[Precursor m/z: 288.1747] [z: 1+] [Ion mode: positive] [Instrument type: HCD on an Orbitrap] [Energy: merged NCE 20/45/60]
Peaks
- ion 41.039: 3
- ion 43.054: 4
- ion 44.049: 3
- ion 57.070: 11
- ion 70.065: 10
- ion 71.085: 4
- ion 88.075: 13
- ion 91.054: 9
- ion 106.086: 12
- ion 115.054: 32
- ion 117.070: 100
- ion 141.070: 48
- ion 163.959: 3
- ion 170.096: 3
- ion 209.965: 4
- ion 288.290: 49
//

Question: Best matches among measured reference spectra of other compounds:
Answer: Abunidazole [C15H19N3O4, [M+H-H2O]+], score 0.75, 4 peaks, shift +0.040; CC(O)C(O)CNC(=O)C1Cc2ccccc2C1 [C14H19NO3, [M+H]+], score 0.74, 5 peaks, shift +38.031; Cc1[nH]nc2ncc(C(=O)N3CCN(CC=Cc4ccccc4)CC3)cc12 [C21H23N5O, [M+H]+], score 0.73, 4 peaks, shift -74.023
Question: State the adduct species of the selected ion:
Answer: [M+H-2H2O]+
Question: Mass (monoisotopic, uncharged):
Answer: 323.1885
Question: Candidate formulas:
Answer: C21H25NO2 (+0.1 ppm), C12H27FN5O2P (-0.3 ppm), C16H28F3NS (-2.8 ppm), C16H25F4NO (+4.1 ppm); 12 CHNOPSFCl formulas within 5 ppm
Question: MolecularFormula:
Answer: C21H25NO2
Question: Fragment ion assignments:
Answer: 141.070 C11H9+; 117.070 C9H9+; 115.054 C9H7+; 91.054 C7H7+; 71.085 C5H11+; 70.065 C4H8N+; 57.070 C4H9+; 43.054 C3H7+
Question: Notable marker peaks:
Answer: 91.054 = benzyl/tropylium, 57.070 = butyl cation
Question: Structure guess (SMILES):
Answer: CCN1CCCC(OC(=O)C(c2ccccc2)c2ccccc2)C1
Question: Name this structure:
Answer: piperidolate
